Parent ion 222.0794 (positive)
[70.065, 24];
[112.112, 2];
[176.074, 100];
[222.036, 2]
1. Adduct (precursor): [M+H]+
2. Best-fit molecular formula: C8H15NO4S
3. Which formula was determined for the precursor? C8H16NO4S+
4. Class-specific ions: 70.065 = pyrrolinium (proline/pyrrolidine immonium)
5. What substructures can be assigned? carboxylic acid; sulfonamide; pyrrolidine
6. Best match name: 1-(propane-1-sulfonyl)pyrrolidine-2-carboxylic acid
7. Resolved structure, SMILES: CCCS(=O)(=O)N1CCCC1C(=O)O
8. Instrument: Orbitrap ID-X
9. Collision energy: NCE 20
